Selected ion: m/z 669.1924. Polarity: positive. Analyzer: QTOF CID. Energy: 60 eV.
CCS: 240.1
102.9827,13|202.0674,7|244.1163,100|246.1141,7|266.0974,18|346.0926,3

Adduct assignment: [2M+Na]+. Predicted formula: C16H21NO2S2. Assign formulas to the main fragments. 266.0974 C15H17NNaS+, 202.0674 C12H12NS+, 102.9827 CH4NaO2S+. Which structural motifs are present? sulfone; benzene ring; thiazole. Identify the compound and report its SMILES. CC(C)c1ccc(-c2csc(C(C)(C)S(C)(=O)=O)n2)cc1.
